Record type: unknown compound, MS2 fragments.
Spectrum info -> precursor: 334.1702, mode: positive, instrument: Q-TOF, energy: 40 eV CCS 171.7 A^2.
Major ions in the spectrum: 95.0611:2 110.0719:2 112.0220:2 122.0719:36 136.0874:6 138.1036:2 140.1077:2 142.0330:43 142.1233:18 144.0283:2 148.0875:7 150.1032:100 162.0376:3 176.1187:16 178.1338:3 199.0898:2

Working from [M+H]+: M = 334.1702 - 1.0073 = 333.1629 Da.
How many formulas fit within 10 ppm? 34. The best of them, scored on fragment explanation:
C13H24FN5O2S -1.7 ppm, 99%
C16H23N5OS +1.8 ppm, 99%
C13H21F2N5O3 +5.0 ppm, 100%
Fragment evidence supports C16H23N5OS and C13H21F2N5O3 equally; accepted formula C16H23N5OS at +1.8 ppm with RDBE 8.
Fragment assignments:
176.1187 C10H14N3+, loss of C6H10N2OS
162.0376 C9H8NS+, loss of C7H16N4O
150.1032 C8H12N3+, loss of C8H12N2OS
148.0875 C8H10N3+, loss of C8H14N2OS
142.0330 C6H8NOS+, loss of C10H16N4
136.0874 C7H10N3+, loss of C9H14N2OS
122.0719 C6H8N3+, loss of C10H16N2OS
Which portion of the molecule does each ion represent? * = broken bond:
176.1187 *CCCN(CC*)c1ccc(C)nn1
142.0330 *Cc1csc(COC)n1
Record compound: 1-{[2-(methoxymethyl)-1,3-thiazol-4-yl]methyl}-4-(6-methylpyridazin-3-yl)-1,4-diazepane [C16H23N5OS] COCc1nc(CN2CCCN(c3ccc(C)nn3)CC2)cs1
